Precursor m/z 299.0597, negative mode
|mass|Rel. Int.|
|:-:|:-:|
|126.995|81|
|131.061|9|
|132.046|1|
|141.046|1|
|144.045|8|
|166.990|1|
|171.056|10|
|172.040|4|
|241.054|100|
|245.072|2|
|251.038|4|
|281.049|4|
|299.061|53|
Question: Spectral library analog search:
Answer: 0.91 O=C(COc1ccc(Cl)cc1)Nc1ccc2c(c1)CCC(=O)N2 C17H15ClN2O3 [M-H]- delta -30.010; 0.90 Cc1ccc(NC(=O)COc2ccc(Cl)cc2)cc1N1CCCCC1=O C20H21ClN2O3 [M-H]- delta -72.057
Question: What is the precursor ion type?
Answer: [M-H]-
Question: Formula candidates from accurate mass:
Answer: C16H13ClN2O2 (+1.4 ppm), C14H9FN4O3 (+3.7 ppm), C11H13FN4O3S (-7.5 ppm), C11H15F3O4S (+8.9 ppm); 56 CHNOPSFCl formulas within 10 ppm
Question: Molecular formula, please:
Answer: C16H13ClN2O2
Question: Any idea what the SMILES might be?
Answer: C(=O)(COc1cccc(Cl)c1)Nc1ccccc1CC#N
Question: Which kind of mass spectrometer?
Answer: Bruker timsTOF Pro 2
Question: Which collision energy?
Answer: 20 eV
Question: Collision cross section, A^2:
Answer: 169.3
